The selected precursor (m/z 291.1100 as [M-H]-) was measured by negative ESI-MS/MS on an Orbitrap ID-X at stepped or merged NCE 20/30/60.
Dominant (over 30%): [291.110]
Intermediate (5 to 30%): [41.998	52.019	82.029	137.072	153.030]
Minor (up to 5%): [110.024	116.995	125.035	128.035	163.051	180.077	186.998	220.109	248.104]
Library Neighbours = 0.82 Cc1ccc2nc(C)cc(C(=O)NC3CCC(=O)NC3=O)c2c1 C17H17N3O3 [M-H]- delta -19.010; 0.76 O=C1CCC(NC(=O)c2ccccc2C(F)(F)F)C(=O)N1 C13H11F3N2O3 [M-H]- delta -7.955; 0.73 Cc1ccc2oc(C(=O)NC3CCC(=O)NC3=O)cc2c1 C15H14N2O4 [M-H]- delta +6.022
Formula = C13H16N4O4
Fragments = 153.030 C6H5N2O3-; 137.072 C7H9N2O-; 82.029 C4H4NO-; 52.019 C3H2N-; 41.998 CNO-
Smiles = c1cc(C(=O)NC2CCC(=O)NC2=O)nn(CCC)c1=O
